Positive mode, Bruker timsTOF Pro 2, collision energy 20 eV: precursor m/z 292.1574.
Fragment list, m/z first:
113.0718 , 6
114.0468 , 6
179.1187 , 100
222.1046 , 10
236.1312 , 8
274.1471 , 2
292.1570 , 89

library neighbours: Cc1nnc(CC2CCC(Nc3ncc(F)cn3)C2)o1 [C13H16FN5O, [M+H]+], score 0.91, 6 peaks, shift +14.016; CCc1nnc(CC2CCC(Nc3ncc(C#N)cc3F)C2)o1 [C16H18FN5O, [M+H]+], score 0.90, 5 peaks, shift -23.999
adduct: [M+H]+
formula: C14H18FN5O
precursor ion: C14H19FN5O+
fragments: 236.1312 C11H15FN5+, 179.1187 C10H15N2O+, 114.0468 C4H5FN3+, 113.0718 C5H9N2O+
name: N-[(1S,3R)-3-[(5-ethyl-1,3,4-oxadiazol-2-yl)methyl]cyclopentyl]-5-fluoropyrimidin-2-amine
smiles: CCc1nnc(CC2CCC(Nc3ncc(F)cn3)C2)o1
